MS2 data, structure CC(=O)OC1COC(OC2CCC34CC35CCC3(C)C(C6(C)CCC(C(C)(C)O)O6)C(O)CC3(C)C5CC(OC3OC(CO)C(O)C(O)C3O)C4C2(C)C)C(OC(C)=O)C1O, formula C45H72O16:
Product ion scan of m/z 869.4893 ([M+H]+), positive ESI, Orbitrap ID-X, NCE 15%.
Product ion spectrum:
71.0490 2% C4H7O+ | 97.0281 21% C5H5O2+ | 107.0853 4% C8H11+ |
125.0958 15% C8H13O+ | 139.0387 47% C7H7O3+ | 141.1272 7% C9H17O+ |
143.1064 100% C8H15O2+ | 157.0492 11% C7H9O4+ | 199.0599 30% C9H11O5+ |
217.0707 40% C9H13O6+ | 437.3421 3%
